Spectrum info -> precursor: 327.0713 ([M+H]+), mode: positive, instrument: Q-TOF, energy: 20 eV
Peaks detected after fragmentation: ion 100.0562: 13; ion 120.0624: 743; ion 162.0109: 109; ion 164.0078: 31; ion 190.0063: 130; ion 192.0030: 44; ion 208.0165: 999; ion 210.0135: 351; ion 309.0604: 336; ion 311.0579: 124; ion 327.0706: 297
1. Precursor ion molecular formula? C15H14ClF2N2O2+
2. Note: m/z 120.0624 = C5H8F2N+
3. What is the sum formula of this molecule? C15H13ClF2N2O2
4. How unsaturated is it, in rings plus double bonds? 9
5. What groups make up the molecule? amide, alcohol, benzene ring, pyridine, pyrrolidine, aryl chloride
6. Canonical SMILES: O=C(c1ccc2ccc(Cl)cc2n1)N1CC(F)(F)CC1CO
